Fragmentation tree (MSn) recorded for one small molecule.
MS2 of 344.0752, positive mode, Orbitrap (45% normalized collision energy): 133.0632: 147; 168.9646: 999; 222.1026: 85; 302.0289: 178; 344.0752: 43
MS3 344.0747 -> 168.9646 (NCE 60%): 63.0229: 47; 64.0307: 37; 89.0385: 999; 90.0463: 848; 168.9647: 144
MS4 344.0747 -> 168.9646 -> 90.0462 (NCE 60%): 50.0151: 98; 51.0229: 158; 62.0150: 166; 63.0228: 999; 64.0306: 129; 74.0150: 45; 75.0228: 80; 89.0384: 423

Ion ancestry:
C17H19BrN3+ -(C10H13N3)-> C7H6Br+ -(Br)-> C7H6+
In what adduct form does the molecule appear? [M+H]+
What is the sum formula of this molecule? C17H18BrN3
Report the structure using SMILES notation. N(Cc1ccc(Br)cc1)c1nc2ccccc2n1C(C)C
Which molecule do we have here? N-[(4-BROMOPHENYL)METHYL]-1-(PROPAN-2-YL)-1H-1,3-BENZODIAZOL-2-AMINE
